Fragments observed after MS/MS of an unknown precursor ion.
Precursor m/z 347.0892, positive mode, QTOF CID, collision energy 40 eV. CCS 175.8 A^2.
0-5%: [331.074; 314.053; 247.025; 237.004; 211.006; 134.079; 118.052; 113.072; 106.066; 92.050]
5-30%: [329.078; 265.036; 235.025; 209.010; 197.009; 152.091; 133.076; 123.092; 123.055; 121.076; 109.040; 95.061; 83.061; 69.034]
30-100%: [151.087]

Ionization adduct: [M+H]+
What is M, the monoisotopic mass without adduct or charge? 346.0808
Write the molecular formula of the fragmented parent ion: C14H15ClF3N4O+
Fragment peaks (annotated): 209.010 C7H5ClF3N2+, 151.087 C8H11N2O+, 133.076 C8H9N2+, 95.061 C5H7N2+, 83.061 C4H7N2+
State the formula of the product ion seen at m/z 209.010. C7H5ClF3N2+
Which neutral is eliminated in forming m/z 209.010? C7H10N2O
What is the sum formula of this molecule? C14H14ClF3N4O
Note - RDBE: 8
Notes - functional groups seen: pyridine; pyrazole; trifluoromethyl; aryl chloride
Structure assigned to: 3-chloro-N-[(2S,3S)-2-(1-methyl-1H-pyrazol-5-yl)oxolan-3-yl]-5-(trifluoromethyl)pyridin-2-amine
Write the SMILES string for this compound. Cn1nccc1C1OCCC1Nc1ncc(C(F)(F)F)cc1Cl
